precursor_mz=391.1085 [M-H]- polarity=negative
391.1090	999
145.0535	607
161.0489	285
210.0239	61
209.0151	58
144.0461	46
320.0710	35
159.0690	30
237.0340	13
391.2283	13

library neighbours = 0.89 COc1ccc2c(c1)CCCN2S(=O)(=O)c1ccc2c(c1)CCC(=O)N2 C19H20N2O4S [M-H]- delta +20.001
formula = C17H20N4O5S
smiles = CCc1nnc(C2CN(S(=O)(=O)c3ccc4c(c3)CCC(=O)N4)CCO2)o1
instrument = Bruker timsTOF Pro 2
collision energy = 20/40/60 eV combined
ccs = 187.5
